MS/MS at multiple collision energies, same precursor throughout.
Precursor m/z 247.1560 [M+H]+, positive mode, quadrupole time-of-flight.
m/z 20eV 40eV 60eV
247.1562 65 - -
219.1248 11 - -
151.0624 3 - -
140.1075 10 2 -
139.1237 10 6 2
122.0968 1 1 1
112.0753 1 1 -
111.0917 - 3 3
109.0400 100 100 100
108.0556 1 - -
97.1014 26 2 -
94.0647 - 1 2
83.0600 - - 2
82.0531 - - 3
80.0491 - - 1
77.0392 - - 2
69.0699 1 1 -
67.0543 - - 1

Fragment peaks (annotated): 219.1248 C11H15N4O+, 109.0400 C5H5N2O+, 97.1014 C7H13+. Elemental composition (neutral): C13H18N4O. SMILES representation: CCC1(c2noc(-c3cc(C)[nH]n3)n2)CCCC1.
